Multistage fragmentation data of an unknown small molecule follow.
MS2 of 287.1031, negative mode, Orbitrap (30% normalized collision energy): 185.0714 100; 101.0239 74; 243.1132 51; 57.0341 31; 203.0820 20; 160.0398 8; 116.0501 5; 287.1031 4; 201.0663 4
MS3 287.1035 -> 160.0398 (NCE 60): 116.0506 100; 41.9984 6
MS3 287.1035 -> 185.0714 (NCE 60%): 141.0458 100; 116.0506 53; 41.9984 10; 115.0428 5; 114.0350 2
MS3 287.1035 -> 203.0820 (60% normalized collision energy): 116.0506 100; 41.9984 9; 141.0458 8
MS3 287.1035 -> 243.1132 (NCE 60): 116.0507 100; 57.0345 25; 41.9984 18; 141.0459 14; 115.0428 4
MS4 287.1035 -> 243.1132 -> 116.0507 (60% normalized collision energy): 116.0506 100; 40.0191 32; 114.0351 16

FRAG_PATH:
C15H15N2O4- -(C4H6O3)-> C11H9N2O-
C15H15N2O4- -(C4H4O2)-> C11H11N2O2-
C15H15N2O4- -(CO2)-> C14H15N2O2- -(C6H9NO2)-> C8H6N-
What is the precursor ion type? [M-H]-. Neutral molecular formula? C15H16N2O4. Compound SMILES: O=C(O)CC1COCCN1C(=O)c1cccc2cc[nH]c12.
